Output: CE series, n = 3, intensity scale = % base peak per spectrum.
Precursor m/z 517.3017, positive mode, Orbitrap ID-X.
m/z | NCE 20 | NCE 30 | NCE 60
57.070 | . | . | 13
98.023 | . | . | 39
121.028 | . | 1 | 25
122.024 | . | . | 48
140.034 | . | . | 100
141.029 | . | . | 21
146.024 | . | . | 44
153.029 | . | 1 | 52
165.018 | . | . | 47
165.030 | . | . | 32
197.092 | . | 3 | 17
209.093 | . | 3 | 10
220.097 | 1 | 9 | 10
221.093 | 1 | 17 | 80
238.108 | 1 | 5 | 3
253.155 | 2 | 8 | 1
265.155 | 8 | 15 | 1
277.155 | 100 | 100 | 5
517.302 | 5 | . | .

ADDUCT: [M+H]+
FORMULA: C27H40N4O6
SMILES: CCCCN1C(=O)C(=CC=CC2C(=O)N(CCCC)C(=O)N(CCCC)C2=O)C(=O)N(CCCC)C1=O
NAME: DiBAC4(3)
